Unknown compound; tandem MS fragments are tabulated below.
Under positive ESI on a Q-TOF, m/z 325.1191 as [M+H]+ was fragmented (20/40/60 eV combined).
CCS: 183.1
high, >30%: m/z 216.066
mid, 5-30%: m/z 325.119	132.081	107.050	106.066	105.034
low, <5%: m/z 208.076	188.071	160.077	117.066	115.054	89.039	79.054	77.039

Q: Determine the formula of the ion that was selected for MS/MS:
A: C18H17N2O4+
Q: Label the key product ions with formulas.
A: 216.066 C12H10NO3+, 132.081 C9H10N+, 107.050 C7H7O+, 106.066 C7H8N+, 105.034 C7H5O+
Q: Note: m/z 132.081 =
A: C9H10N+
Q: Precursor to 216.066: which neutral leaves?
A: C6H7NO
Q: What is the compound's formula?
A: C18H16N2O4
Q: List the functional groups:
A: amide; imide; phenol; benzene ring
Q: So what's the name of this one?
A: 4-[(2,5-dioxopyrrolidin-1-yl)methyl]-N-(2-hydroxyphenyl)benzamide
Q: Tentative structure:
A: O=C(Nc1ccccc1O)c1ccc(CN2C(=O)CCC2=O)cc1
